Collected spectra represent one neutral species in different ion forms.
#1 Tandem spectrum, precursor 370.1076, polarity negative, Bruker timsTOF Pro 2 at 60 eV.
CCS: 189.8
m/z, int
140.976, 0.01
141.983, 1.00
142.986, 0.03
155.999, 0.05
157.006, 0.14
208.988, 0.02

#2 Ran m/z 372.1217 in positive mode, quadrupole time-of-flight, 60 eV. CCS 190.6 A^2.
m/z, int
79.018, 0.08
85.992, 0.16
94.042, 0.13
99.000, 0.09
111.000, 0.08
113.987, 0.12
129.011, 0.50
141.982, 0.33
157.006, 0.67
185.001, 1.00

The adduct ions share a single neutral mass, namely 371.1149 from 370.1076 as [M-H]-, 371.1144 from 372.1217 as [M+H]+.
{"formula": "C17H22ClNO6", "fragments": "from the [M+H]+ precursor, 185.001 C8H6ClO3+; 157.006 C7H6ClO2+; 129.011 C6H6ClO+; 111.000 C6H4Cl+; 79.018 C5H3O+", "name": "4-[3-chloro-5-methoxy-4-(2-methylpropoxy)benzoyl]morpholine-3-carboxylic acid", "smiles": "COc1cc(C(=O)N2CCOCC2C(=O)O)cc(Cl)c1OCC(C)C"}
